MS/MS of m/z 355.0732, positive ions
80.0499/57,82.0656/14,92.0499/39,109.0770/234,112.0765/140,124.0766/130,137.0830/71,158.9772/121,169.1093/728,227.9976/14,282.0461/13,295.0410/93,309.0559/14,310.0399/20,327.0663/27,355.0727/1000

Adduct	[M+H]+
Formula	C15H16Cl2N4O2
Fragments	169.1093 C7H13N4O+; 124.0766 C7H10NO+; 112.0765 C6H10NO+
Smiles	COC1CN(C(=O)Cc2cccc(Cl)c2Cl)CC1c1c[nH]nn1
Name	2-(2,3-dichlorophenyl)-1-[(3S,4S)-3-methoxy-4-(1H-1,2,3-triazol-4-yl)pyrrolidin-1-yl]ethan-1-one
Instrument	Bruker timsTOF Pro 2
Collision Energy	20 eV
Ccs	177.8
